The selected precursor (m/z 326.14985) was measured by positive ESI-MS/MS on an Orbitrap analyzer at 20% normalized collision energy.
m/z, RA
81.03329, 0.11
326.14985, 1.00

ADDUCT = [M+H]+
FORMULA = C18H19N3O3
SMILES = O=C(Cn1c(C2CCCO2)nc2ccccc21)NCc1ccco1
